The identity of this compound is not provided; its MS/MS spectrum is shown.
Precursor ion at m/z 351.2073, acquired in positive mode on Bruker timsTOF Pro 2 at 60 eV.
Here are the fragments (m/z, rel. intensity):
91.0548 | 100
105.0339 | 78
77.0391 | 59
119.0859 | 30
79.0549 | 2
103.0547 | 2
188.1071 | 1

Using [M+H]+, the arithmetic 351.2073 - 1.0073 gives 350.2000 Da for M.
Mass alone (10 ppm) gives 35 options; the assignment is C22H26N2O2, error +1.7 ppm, RDBE 11.
Interpreting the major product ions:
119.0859 C9H11+, loss of C13H16N2O2
105.0339 C7H5O+, loss of C15H22N2O; benzoyl
77.0391 C6H5+, loss of C16H22N2O2; phenyl
Parts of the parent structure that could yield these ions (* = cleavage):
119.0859 *C(C)(C)c1ccccc1
105.0339 *C(=O)c1ccccc1
Solution: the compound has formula C22H26N2O2 and SMILES CC(C)(C(=O)NC1CCN(C(=O)c2ccccc2)CC1)c1ccccc1.
